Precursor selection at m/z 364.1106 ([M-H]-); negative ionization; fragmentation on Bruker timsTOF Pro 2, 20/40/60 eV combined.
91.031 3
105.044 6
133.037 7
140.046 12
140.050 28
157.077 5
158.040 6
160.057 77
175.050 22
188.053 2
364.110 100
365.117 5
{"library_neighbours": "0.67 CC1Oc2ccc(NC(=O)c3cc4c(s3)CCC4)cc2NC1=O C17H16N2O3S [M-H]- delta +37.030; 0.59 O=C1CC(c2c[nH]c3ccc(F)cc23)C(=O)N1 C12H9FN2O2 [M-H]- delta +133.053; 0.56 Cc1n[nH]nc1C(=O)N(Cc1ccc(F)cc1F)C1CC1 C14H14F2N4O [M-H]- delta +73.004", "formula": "C20H16FN3O3", "rdbe": "14", "smiles": "c1ccc(-n2cc(C(=O)Nc3ccc(NC(C)=O)cc3)ccc2=O)cc1F"}
